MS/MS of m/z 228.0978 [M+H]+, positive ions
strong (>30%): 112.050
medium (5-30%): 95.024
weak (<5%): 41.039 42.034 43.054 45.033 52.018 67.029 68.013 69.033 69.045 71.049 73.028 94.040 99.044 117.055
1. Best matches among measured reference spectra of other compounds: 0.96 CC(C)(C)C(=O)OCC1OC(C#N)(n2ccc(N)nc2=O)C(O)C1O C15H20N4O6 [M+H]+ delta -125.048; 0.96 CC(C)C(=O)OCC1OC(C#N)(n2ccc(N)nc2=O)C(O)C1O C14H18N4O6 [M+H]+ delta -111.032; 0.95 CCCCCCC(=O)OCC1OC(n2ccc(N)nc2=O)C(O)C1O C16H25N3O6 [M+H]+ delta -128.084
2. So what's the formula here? C9H13N3O4
3. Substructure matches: alcohol, pyrimidine
4. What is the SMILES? Nc1ccn(C2CC(O)C(CO)O2)c(=O)n1
5. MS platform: Orbitrap ID-X
6. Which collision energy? merged NCE 15/20/60
